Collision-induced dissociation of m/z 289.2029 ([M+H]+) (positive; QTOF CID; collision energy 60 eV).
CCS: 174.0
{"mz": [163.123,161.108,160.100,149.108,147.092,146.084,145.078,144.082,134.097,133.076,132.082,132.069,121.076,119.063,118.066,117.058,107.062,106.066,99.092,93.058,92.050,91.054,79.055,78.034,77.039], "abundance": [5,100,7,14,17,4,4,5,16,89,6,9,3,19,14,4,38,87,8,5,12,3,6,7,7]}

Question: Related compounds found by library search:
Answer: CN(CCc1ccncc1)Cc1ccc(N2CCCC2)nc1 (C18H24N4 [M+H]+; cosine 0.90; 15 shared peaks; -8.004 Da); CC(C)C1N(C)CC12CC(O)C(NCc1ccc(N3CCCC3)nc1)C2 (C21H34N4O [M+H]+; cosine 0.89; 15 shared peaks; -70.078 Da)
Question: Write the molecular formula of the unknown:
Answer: C16H24N4O
Question: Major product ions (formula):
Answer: 161.108 C10H13N2+, 147.092 C9H11N2+, 133.076 C8H9N2+, 107.062 C6H7N2+, 106.066 C7H8N+
Question: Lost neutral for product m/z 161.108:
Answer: C6H12N2O
Question: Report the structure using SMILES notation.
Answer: CC1CC(=O)NCCN1Cc1ccc(N2CCCC2)nc1
